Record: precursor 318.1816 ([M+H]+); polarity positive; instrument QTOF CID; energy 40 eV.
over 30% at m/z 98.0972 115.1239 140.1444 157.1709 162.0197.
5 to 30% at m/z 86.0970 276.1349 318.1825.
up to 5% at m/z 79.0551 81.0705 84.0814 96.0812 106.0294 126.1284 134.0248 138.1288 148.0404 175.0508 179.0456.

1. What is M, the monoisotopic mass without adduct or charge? 317.1739
2. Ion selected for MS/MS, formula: C17H24N3O3+
3. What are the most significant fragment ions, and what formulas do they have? 162.0197 C8H4NO3+, 157.1709 C9H21N2+, 140.1444 C9H18N+, 115.1239 C6H15N2+, 98.0972 C6H12N+
4. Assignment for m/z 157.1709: C9H21N2+
5. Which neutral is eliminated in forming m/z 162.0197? C9H20N2
6. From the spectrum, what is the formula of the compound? C17H23N3O3
7. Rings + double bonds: 8
8. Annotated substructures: amide, tertiary amine, benzene ring, piperidine
9. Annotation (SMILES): CC(C)N1CCCC(CNC(=O)c2cccc3oc(=O)[nH]c23)C1
10. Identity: 2-oxo-N-{[1-(propan-2-yl)piperidin-3-yl]methyl}-2,3-dihydro-1,3-benzoxazole-4-carboxamide
